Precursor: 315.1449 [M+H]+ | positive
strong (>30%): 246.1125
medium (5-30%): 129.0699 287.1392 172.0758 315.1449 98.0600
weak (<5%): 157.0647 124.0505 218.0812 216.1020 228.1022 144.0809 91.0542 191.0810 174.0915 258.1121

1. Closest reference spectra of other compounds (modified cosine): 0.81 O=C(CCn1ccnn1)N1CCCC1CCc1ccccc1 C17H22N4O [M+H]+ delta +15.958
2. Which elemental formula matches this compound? C16H18N4O3
3. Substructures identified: carboxylic acid, amide, benzene ring, pyrrolidine
4. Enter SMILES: O=C(O)C1CN(C(=O)CCn2ccnn2)CC1c1ccccc1
5. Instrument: Orbitrap ID-X
6. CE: NCE 20%
